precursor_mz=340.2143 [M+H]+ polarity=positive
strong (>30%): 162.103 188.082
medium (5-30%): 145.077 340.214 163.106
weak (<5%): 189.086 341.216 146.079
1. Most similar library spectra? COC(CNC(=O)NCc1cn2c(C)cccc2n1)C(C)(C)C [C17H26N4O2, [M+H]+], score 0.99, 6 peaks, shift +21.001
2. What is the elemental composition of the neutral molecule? C19H25N5O
3. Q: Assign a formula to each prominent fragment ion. 188.082 C10H10N3O+; 162.103 C9H12N3+; 145.077 C9H9N2+
4. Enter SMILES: Cc1cccc2nc(CNC(=O)NC(C)CCc3cccn3C)cn12
5. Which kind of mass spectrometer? Bruker timsTOF Pro 2
6. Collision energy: 20 eV
7. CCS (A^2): 184.2
